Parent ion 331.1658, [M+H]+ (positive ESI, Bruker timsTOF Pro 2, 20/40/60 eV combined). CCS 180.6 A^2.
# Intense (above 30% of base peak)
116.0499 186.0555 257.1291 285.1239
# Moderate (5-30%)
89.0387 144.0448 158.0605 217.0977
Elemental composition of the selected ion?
C18H23N2O4+
Propose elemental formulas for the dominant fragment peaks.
285.1239 C16H17N2O3+; 257.1291 C15H17N2O2+; 217.0977 C12H13N2O2+; 186.0555 C11H8NO2+; 158.0605 C10H8NO+; 144.0448 C9H6NO+; 116.0499 C8H6N+
Formula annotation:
C18H22N2O4
What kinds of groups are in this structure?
ester; amide; benzene ring
Resolved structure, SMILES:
CCOC(=O)C(C)(C)N(C)C(=O)c1nc(-c2ccccc2)oc1C
